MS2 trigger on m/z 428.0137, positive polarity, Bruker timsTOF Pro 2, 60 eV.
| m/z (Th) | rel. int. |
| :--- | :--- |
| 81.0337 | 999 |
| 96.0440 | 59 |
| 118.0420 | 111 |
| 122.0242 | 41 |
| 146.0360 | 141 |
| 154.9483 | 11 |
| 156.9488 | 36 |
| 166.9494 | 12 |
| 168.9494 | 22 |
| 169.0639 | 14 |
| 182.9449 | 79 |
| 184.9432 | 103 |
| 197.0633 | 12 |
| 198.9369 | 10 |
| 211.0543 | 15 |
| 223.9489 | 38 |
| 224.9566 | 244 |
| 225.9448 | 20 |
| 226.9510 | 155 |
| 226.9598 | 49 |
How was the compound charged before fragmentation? [M+H]+. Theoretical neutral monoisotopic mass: 427.0055. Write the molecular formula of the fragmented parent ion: C20H15BrNO5+. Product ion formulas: 224.9566 C9H6BrO2+; 146.0360 C9H6O2+; 118.0420 C8H6O+; 96.0440 C5H6NO+; 81.0337 C5H5O+. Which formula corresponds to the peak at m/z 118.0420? C8H6O+. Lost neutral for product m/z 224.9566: C11H9NO3. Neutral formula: C20H14BrNO5. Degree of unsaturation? 14. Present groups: amide, benzene ring, furan, aryl bromide. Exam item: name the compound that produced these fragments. 6-bromo-N,N-bis[(furan-2-yl)methyl]-4-oxo-4H-chromene-2-carboxamide. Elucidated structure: c1(C(=O)N(Cc2ccco2)Cc2ccco2)cc(=O)c2cc(Br)ccc2o1.
